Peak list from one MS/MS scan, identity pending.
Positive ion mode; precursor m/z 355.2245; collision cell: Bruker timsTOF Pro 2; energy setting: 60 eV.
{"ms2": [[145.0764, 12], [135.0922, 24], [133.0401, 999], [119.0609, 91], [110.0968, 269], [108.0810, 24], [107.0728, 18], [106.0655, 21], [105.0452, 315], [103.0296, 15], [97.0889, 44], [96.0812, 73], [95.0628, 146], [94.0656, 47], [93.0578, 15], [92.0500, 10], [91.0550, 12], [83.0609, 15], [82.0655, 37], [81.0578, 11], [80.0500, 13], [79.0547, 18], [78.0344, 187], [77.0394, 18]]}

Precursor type [M+H]+; M(neutral) = 355.2245 - 1.0073 = 354.2172 Da.
36 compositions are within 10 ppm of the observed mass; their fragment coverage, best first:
C19H26N6O +1.2 ppm, 93%
C16H27FN6O2 -2.1 ppm, 93%
C17H31N4O2P -3.5 ppm, 93%
C16H30N6OS -8.3 ppm, 93%
C19H31FN2OS +8.8 ppm, 93%
Result: C19H26N6O (+1.2 ppm, RDBE 10). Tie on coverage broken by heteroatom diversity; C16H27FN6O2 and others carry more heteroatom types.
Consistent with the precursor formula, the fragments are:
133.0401 C7H5N2O+, loss of C12H22N4
119.0609 C7H7N2+, loss of C12H20N4O
110.0968 C7H12N+, loss of C12H15N5O
105.0452 C6H5N2+, loss of C13H22N4O
97.0889 C6H11N+, loss of C13H16N5O
96.0812 C6H10N+, loss of C13H17N5O
94.0656 C6H8N+, loss of C13H19N5O
82.0655 C5H8N+, loss of C14H19N5O
78.0344 C5H4N+, loss of C14H23N5O
The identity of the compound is CN(CC1CCCN(C)C1c1ccnn1C)C(=O)c1cc(C#N)cn1C, formula C19H26N6O.
